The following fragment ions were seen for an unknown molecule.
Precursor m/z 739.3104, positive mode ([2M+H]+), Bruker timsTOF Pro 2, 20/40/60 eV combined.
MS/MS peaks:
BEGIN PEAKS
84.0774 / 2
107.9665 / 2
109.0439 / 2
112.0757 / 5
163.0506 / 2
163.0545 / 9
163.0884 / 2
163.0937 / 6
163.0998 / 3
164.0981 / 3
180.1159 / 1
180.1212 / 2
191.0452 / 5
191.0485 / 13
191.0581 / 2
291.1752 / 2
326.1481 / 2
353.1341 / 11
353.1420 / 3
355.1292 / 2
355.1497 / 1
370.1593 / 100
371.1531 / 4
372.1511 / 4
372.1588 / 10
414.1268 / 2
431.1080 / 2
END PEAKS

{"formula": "C17H24FN3O3S", "smiles": "O=S(N)(=O)N1CCC(C(=O)NC2CCC(c3ccc(F)cc3)C2)CC1"}
